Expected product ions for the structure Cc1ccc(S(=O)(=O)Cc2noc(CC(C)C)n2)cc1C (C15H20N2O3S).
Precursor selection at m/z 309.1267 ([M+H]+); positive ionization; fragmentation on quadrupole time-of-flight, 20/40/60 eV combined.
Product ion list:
85.0648 10
91.0547 11
105.0703 7
119.0843 6
134.0969 5
139.0872 9
140.0949 12
145.0771 10
146.0843 36
153.0373 19
161.1078 67
309.1272 100
CCS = 174.1
